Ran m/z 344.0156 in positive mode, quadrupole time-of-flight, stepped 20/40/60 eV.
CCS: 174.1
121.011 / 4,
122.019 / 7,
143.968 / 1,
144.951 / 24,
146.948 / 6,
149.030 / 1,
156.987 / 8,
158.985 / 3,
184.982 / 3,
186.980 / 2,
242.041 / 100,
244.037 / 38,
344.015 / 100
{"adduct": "[M+Na]+", "formula": "C12H16ClNO3S2", "smiles": "O=S(C)(=O)CC(C)N(C(=O)c1ccc(Cl)s1)C1CC1"}
